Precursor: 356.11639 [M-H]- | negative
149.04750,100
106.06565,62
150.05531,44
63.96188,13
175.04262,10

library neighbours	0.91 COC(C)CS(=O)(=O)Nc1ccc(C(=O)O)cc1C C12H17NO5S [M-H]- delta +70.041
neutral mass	357.1246
candidate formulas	C15H18F3N5S (+0.5 ppm), C17H24FNO2S2 (+1.2 ppm), C13H20F4N3O2P (+2.1 ppm), C16H23NO6S (-2.6 ppm), C11H22Cl2FN7O (-2.9 ppm); 37 CHNOPSFCl formulas within 5 ppm
formula	C16H23NO6S
fragments	175.04262 C7H11O3S-; 150.05531 C8H8NO2-; 149.04750 C8H7NO2-; 106.06565 C7H8N-; 63.96188 O2S-
smiles	COC(CS(=O)(=O)Nc1ccc(C(=O)O)cc1C)C1CCOCC1
instrument	Orbitrap ID-X
collision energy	60% (normalized)
